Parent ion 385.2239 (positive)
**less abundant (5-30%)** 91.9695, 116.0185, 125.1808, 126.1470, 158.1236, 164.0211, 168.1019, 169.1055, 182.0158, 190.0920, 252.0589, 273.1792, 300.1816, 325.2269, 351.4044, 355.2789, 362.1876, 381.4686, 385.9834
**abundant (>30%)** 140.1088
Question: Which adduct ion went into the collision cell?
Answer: [M+H]+
Question: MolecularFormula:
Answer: C21H28N4O3
Question: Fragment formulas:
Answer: 168.1019 C9H14NO2+
Question: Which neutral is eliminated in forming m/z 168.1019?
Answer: C12H15N3O
Question: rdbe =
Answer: 10
Question: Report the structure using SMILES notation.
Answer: CC(C)(C)c1nc(-c2ccc(NC(=O)CN3CCCCCCC3=O)cc2)no1
Question: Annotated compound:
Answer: N-[4-(5-tert-butyl-1,2,4-oxadiazol-3-yl)phenyl]-2-(2-oxoazocan-1-yl)acetamide
Question: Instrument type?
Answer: Bruker timsTOF Pro 2
Question: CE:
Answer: stepped 20/40/60 eV
Question: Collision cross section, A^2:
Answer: 285.7
